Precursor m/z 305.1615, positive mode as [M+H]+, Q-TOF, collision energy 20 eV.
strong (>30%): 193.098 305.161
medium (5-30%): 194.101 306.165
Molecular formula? C15H20N4O3. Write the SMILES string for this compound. CN(Cc1ccon1)C(=O)C1CCCOC1c1nccn1C.
